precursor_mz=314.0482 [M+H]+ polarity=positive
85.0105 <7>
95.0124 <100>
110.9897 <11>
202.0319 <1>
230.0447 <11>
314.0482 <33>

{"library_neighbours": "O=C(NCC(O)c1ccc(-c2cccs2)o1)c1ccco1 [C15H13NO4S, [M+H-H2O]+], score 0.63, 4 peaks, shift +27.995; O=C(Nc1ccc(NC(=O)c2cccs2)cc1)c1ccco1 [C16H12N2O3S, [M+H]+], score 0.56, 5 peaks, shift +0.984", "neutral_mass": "313.0409", "candidate_formulas": "C16H11NO4S (+0.1 ppm), C19H8ClN3 (+0.8 ppm), C9H11N7O2S2 (-2.0 ppm), C15H9FN3O2P (-2.3 ppm), C9H8F5N5S (-3.6 ppm); 37 CHNOPSFCl formulas within 5 ppm", "formula": "C16H11NO4S", "smiles": "O=C(Oc1cccc(NC(=O)c2cccs2)c1)c1ccco1", "instrument": "Orbitrap ID-X", "collision_energy": "merged NCE 20/30/60"}
